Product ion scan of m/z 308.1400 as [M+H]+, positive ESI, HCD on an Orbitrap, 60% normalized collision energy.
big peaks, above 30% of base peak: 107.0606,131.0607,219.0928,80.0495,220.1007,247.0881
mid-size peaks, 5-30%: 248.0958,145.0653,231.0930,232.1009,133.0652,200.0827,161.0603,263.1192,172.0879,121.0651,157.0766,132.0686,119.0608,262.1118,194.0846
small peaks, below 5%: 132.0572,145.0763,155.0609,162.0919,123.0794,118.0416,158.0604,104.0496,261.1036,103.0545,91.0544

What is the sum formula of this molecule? C18H17N3O2. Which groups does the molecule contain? lactam, methoxy, aniline nitrogen, benzene ring. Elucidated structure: c1cccc2c1NC1=C(C(=O)NC1)C(c1ccc(OC)cc1)N2.
